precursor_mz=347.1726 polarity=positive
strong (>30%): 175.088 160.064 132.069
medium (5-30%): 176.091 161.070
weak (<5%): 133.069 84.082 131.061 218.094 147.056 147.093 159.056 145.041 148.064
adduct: [M+H]+
candidate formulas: C15H27N2O5P (-1.3 ppm), C17H22N4O4 (+3.5 ppm), C15H30ClF2O2P (+3.8 ppm), C19H29Cl2F (+6.6 ppm); 54 CHNOPSFCl formulas within 10 ppm
formula: C17H22N4O4
fragments: 175.088 C10H11N2O+; 160.064 C9H8N2O+; 132.069 C8H8N2+; 84.082 C5H10N+
smiles: COc1ccc2c(c1)nc(CNC(=O)N1CCCC(C(=O)O)C1)n2C
instrument: Bruker timsTOF Pro 2
collision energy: 60 eV
ccs: 181.9
